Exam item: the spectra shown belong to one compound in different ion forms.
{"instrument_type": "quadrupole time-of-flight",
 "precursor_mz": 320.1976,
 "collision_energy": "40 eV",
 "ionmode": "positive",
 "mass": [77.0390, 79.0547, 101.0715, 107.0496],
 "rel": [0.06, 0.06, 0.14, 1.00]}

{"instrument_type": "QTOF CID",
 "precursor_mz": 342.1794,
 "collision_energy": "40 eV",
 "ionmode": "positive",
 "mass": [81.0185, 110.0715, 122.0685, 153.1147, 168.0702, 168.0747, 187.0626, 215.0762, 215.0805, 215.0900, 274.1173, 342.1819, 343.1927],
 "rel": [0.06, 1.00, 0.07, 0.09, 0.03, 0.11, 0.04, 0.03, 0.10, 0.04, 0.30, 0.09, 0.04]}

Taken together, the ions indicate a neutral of 319.1903 from 320.1976 as [M+H]+, 319.1902 from 342.1794 as [M+Na]+.
- Which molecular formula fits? C17H25N3O3
- Which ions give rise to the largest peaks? from the [M+Na]+ precursor, 274.1173 C12H17N3NaO3+, 215.0805 C12H11N2O2+, 168.0747 C5H11N3NaO2+, 122.0685 C4H9N3Na+, 110.0715 C5H8N3+
- Report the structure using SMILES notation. CN(CC(N)=O)CC(=O)NCc1ccccc1OC1CCCC1
